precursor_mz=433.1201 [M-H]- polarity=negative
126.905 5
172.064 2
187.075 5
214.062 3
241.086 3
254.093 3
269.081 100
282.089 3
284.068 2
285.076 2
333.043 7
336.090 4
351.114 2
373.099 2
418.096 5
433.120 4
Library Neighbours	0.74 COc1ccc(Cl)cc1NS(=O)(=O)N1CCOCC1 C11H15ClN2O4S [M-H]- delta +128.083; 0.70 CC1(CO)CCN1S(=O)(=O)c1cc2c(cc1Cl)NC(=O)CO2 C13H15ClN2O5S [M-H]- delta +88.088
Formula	C19H22N4O6S
Precursor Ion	C19H21N4O6S-
Fragments	418.096 C18H18N4O6S-, 282.089 C15H12N3O3-, 254.093 C14H12N3O2-
Neutral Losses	CH3 (a methyl radical) to 418.096
Groups	lactam; methoxy; sulfonamide; benzene ring; morpholine; pyrazole
Smiles	COc1ccc(-c2c(C)nn3c2NC(=O)CCC3=O)cc1S(=O)(=O)N1CCOCC1
Name	3-[4-METHOXY-3-(MORPHOLINE-4-SULFONYL)PHENYL]-2-METHYL-4H,5H,6H,7H,8H-PYRAZOLO[1,5-A][1,3]DIAZEPINE-5,8-DIONE
Instrument	Orbitrap ID-X
Collision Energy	45% (normalized)
